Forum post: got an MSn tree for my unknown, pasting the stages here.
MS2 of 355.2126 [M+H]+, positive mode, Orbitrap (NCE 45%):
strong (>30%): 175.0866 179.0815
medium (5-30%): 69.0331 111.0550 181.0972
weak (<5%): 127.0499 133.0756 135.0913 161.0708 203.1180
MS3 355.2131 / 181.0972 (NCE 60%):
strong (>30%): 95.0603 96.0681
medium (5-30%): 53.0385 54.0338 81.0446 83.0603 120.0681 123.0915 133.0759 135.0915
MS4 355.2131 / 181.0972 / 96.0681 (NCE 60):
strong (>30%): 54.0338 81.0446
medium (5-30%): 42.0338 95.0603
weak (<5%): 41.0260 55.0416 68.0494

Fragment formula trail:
C20H27N4O2+, minus C11H14N2 gives C9H13N2O2+, minus C4H5O2 gives C5H8N2+
Give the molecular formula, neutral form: C20H26N4O2. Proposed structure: Cn1ccnc1C1OCCC1C(=O)N1CCCN(c2ccccc2)CC1.
